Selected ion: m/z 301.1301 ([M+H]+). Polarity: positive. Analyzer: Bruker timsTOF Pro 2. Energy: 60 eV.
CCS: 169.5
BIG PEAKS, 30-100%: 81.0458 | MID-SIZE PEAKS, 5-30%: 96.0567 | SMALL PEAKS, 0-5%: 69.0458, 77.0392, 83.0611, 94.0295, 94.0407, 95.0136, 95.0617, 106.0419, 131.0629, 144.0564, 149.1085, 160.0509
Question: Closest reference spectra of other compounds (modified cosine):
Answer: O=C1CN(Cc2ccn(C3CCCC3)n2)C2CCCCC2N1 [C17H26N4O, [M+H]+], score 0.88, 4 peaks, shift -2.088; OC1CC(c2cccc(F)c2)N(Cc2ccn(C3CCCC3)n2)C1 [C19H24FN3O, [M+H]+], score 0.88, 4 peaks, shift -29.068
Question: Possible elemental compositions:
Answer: C15H16N4O3 (+1.9 ppm), C9H17N8O2P (+5.4 ppm), C10H25ClN4S2 (+6.4 ppm), C12H22F2O4S (+7.1 ppm), C9H21ClN4O5 (+9.2 ppm); 36 CHNOPSFCl formulas within 10 ppm
Question: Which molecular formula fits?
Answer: C15H16N4O3
Question: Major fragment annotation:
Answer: 81.0458 C4H5N2+
Question: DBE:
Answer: 10
Question: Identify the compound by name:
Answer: 3-[(1-cyclopentyl-1H-pyrazol-3-yl)methyl]-5-(furan-2-yl)-2,3-dihydro-1,3,4-oxadiazol-2-one
Question: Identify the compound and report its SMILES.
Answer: O=c1oc(-c2ccco2)nn1Cc1ccn(C2CCCC2)n1
